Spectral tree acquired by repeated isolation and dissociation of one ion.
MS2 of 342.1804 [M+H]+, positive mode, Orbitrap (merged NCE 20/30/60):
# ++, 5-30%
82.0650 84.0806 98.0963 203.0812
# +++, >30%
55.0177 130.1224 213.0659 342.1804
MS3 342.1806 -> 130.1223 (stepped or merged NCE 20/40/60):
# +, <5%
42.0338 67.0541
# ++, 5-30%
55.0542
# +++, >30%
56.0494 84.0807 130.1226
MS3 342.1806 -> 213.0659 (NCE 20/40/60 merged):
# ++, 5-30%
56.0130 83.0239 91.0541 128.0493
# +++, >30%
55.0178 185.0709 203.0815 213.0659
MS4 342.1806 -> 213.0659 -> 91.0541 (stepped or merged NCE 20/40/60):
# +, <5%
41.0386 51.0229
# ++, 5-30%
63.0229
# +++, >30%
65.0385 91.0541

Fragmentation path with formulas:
C19H24N3O3+ -(C12H8N2O2)-> C7H16NO+
C19H24N3O3+ -(C7H15NO)-> C12H9N2O2+
Formula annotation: C19H23N3O3
Structure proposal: CCOC1CCCN(C(=O)Cn2cnc(-c3ccccc3)cc2=O)C1
